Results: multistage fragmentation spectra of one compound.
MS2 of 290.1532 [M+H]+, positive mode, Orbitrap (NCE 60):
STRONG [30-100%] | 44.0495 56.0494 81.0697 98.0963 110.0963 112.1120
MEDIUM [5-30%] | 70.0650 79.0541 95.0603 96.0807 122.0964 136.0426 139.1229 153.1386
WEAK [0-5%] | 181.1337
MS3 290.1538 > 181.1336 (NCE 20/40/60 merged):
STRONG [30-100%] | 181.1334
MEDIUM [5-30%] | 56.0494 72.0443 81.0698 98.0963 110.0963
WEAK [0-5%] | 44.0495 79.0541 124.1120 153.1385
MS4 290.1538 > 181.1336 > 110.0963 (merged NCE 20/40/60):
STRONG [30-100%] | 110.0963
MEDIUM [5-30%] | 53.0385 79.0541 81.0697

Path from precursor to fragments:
C12H24N3O3S+ -(C2H7NO2S)-> C10H17N2O+ -(C3H5NO)-> C7H12N+
- Which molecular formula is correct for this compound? C12H23N3O3S
- Canonical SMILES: CCS(=O)(=O)NCCN1CC(=O)NC2CCCCC21
